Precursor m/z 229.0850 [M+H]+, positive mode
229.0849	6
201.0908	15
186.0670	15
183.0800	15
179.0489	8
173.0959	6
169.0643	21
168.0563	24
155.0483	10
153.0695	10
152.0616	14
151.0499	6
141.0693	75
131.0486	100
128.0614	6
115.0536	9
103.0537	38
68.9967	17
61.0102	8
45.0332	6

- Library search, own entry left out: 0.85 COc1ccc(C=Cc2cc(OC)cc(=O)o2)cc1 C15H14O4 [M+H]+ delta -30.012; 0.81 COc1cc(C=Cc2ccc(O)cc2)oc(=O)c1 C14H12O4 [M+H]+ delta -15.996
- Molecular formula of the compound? C14H12O3
- Determine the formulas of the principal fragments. 201.0908 C13H13O2+; 183.0800 C13H11O+; 169.0643 C12H9O+; 168.0563 C12H8O+; 103.0537 C8H7+
- What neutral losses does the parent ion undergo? CO (carbon monoxide) to 201.0908
- Structural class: Phenylpropanoids and polyketides > Kavalactones
- Anyone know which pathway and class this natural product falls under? Shikimates and Phenylpropanoids > Styrylpyrones
- What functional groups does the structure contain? methoxy; benzene ring
- Structure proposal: COc1cc(C=Cc2ccccc2)oc(=O)c1
- Name: Desmethoxyyangonin
- It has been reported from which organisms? Piper methysticum, Piper majusculum, Alpinia zerumbet and 13 more
- Which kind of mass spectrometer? Orbitrap ID-X
- Which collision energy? 45% (normalized)
